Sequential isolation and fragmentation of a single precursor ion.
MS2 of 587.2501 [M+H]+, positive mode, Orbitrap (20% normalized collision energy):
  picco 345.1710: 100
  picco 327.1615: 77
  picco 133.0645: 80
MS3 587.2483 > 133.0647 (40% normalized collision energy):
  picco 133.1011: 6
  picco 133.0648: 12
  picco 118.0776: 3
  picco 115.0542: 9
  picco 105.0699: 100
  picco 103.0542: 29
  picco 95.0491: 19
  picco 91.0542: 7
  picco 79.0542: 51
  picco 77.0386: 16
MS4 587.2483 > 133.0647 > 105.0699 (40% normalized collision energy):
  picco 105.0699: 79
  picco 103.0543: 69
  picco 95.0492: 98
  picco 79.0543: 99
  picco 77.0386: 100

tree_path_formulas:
C31H39O11+ -(C22H30O10)-> C9H9O+ -(CO)-> C8H9+
Which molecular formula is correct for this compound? C31H38O11. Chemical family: Diterpenoids. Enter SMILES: CC(=O)OC1C(=O)C2(C)C(O)CC3OCC3(OC(C)=O)C2C(OC(=O)c2ccccc2)C2(O)CC(O)C(C)=C1C2(C)C. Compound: Baccatin III. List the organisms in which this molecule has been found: Taxus cuspidata, Taxus baccata, Taxus wallichiana and 4 more.
